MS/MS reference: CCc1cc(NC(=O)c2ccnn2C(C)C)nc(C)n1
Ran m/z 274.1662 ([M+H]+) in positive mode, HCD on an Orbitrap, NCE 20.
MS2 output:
137.071	4
139.087	37
164.082	3
232.120	14
274.167	100
